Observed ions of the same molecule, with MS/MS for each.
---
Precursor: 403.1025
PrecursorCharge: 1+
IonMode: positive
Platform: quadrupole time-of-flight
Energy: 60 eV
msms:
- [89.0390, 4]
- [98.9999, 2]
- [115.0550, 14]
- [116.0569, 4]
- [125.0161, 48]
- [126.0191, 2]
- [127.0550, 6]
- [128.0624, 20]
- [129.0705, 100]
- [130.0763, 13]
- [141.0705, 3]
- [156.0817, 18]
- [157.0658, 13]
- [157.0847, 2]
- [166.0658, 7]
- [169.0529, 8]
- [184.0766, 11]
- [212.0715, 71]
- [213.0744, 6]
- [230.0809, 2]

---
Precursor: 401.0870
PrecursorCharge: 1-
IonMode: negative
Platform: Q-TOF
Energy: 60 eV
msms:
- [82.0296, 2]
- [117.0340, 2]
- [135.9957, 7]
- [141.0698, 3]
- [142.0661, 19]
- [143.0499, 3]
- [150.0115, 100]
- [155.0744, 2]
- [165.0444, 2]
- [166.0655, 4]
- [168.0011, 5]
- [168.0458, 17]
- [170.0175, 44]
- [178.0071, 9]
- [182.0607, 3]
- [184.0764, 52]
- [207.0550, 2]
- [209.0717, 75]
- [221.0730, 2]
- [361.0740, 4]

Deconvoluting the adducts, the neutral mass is 402.0952 from 403.1025 as [M+H]+; 402.0943 from 401.0870 as [M-H]-.
Formula	C21H17ClF2N2O2
Fragments	from the [M+H]+ precursor, 212.0715 C13H10NO2+, 166.0658 C9H9FNO+
Smiles	Cc1[nH]c(=O)c(C(=O)NCC(F)(F)c2ccc(Cl)cc2)cc1-c1ccccc1
